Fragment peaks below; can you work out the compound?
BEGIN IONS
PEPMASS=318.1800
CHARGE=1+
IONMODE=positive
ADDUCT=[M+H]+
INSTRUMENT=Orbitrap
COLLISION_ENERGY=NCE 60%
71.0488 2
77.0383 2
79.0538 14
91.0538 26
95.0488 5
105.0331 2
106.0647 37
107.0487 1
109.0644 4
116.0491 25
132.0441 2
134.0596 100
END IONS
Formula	C17H23N3O3
Smiles	C1COC(C(=O)N2CCN(C(=O)c3ccccc3NC)CC2)C1
